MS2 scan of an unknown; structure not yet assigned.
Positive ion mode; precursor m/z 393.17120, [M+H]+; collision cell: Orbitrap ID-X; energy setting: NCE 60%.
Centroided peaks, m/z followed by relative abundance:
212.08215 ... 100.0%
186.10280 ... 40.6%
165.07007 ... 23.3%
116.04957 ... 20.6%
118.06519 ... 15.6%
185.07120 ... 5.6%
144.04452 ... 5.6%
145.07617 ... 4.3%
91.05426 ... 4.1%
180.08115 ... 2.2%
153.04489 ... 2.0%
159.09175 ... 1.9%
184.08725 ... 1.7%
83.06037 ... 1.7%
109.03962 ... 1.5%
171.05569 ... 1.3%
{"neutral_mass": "392.1637", "precursor_ion": "C25H21N4O+", "fragments": "212.08215 C12H10N3O+, 186.10280 C11H12N3+, 165.07007 C13H9+, 116.04957 C8H6N+, 91.05426 C7H7+", "diagnostic_ions": "91.05426 = benzyl/tropylium", "formula": "C25H20N4O", "rdbe": "18", "class": "Benzenoids > Fluorenes", "groups": "urea; benzene ring; pyrimidine", "name": "TrkA-IN-1", "smiles": "Cc1ncc(NC(=O)NC2c3ccccc3-c3ccccc32)c(-c2ccccc2)n1"}
